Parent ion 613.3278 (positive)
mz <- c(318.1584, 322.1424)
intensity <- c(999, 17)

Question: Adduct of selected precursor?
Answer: [2M+Na]+
Question: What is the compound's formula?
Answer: C18H21N3O
Question: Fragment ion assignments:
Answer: 318.1584 C18H21N3NaO+
Question: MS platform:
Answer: Bruker timsTOF Pro 2
Question: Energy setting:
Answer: 40 eV
Question: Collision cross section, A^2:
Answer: 252.6
